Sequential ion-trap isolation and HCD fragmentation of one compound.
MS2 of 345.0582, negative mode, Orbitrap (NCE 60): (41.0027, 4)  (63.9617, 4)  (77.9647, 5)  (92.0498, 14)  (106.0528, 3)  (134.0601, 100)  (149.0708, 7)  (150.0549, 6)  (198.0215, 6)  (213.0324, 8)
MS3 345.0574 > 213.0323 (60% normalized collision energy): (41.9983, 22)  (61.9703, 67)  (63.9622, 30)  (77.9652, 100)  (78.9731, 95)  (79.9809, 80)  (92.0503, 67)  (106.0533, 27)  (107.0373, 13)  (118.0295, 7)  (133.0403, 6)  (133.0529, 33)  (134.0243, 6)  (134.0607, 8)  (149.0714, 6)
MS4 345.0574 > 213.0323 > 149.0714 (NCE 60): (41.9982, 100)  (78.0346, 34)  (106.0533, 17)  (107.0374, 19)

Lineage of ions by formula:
C13H17N2O5S2- -(C5H8O2S)-> C8H9N2O3S-
Question: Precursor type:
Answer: [M-H]-
Question: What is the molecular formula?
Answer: C13H18N2O5S2
Question: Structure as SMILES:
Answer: CSCCC(NS(=O)(=O)c1ccc(NC(C)=O)cc1)C(=O)O
